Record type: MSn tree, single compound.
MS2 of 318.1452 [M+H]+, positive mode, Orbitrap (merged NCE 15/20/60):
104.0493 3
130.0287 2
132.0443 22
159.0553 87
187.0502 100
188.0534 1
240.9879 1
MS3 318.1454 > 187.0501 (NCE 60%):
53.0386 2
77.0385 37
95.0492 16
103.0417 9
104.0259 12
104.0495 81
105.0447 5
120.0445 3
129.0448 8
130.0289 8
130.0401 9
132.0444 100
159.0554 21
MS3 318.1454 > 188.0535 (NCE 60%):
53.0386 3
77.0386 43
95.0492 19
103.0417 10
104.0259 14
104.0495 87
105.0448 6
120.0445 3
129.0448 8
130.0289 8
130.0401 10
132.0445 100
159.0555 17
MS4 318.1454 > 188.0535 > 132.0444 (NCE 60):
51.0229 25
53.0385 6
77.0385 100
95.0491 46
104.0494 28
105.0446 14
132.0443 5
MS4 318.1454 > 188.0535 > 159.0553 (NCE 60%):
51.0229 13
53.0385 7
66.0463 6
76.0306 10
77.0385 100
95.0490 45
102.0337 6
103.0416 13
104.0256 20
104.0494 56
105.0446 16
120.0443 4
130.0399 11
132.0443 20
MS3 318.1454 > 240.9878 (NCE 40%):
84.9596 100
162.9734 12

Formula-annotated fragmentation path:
C16H20N3O4+ -(C6H13NO2)-> C10H7N2O2+
FORMULA	C16H19N3O4
SMILES	CC(C)CC(NC(=O)Cn1ncc2ccccc2c1=O)C(=O)O
